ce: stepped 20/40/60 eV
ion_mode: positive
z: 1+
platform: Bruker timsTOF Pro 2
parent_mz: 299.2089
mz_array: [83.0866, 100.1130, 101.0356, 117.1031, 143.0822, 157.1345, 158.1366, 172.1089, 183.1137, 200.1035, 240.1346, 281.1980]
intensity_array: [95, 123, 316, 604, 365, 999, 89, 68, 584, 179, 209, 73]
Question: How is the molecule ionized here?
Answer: [M+H]+
Question: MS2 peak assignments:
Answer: 240.1346 C11H18N3O3+, 200.1035 C8H14N3O3+, 183.1137 C9H15N2O2+, 157.1345 C8H17N2O+, 143.0822 C6H11N2O2+, 117.1031 C5H13N2O+, 101.0356 C3H5N2O2+, 100.1130 C6H14N+
Question: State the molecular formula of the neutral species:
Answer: C14H26N4O3
Question: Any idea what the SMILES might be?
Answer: CC(C)NC(=O)CNC(=O)NCC(=O)NC1CCCCC1
